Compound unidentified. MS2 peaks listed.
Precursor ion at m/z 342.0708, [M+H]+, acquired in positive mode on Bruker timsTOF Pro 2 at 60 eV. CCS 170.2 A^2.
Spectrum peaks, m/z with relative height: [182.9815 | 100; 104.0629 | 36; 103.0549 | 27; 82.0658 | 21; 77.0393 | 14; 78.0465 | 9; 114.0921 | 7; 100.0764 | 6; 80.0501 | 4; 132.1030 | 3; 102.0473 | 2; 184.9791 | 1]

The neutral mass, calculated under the [M+H]+ assumption, is 342.0708 - 1.0073 = 341.0635 Da.
Elemental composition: C15H20BrNO3, +2.5 ppm, RDBE 6.
Main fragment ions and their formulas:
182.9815 C8H8Br+, loss of C7H13NO3
104.0629 C8H8+, loss of C7H13BrNO3
103.0549 C8H7+, loss of C7H14BrNO3
82.0658 C5H8N+, loss of C10H13BrO3
77.0393 C6H5+, loss of C9H16BrNO3; phenyl
Note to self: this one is Cc1ccc(CC(=O)N2CC(OC)CC2CO)cc1Br, C15H20BrNO3.
